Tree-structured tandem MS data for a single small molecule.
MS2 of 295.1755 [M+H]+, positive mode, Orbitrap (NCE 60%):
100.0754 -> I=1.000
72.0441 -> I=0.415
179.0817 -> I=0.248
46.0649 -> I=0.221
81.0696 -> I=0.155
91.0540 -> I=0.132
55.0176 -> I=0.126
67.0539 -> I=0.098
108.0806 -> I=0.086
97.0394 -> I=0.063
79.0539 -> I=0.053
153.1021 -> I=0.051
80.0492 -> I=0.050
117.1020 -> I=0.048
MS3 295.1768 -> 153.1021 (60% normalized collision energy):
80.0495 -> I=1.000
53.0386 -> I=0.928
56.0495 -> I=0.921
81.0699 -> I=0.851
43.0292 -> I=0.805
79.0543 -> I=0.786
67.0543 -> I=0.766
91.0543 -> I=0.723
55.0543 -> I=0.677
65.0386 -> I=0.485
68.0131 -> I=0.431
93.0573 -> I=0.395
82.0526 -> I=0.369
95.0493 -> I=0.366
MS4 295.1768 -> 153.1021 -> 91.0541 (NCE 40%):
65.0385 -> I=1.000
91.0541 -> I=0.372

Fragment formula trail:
C14H23N4O3+ -(C6H10N2O2)-> C8H13N2O+
Elemental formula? C14H22N4O3. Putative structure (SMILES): CN(C)C(=O)CCNC(=O)Nc1noc2c1CCCCC2.
